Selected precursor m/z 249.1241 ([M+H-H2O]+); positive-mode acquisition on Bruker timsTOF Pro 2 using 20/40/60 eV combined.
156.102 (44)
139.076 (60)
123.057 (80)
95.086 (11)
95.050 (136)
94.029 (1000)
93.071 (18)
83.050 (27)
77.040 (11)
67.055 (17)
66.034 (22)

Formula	C13H18N2O4
Precursor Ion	C13H17N2O3+
Smiles	O=C(NCC(C(=O)O)C1CCOCC1)c1ccc[nH]1
